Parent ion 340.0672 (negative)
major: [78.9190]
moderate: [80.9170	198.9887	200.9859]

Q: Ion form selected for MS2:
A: [M-H]-
Q: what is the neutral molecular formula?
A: C14H20BrN3O2
Q: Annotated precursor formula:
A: C14H19BrN3O2-
Q: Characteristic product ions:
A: 78.9190 = bromide
Q: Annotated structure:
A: Cc1ncc(NC(=O)NC2(C)CCCOC2)c(C)c1Br
Q: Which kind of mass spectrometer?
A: Bruker timsTOF Pro 2
Q: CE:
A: 40 eV
Q: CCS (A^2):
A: 175.8
